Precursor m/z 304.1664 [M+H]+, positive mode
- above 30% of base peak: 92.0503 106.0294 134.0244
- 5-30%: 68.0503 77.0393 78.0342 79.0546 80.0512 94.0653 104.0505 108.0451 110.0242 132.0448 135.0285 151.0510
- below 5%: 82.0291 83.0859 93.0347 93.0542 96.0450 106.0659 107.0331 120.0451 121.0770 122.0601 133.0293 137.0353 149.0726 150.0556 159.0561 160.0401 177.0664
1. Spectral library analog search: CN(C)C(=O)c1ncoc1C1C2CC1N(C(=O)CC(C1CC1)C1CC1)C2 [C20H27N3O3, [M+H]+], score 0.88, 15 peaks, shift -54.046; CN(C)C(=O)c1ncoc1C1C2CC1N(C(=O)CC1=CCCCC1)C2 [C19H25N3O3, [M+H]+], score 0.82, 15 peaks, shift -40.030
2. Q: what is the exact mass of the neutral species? 303.1583
3. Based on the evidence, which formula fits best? C16H21N3O3
4. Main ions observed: 134.0244 C7H4NO2+; 106.0294 C6H4NO+; 92.0503 C6H6N+
5. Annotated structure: CC1(CCC(=O)N2CC3CC2C3c2ocnc2C(N)=O)CC1
6. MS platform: Bruker timsTOF Pro 2
7. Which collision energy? 60 eV
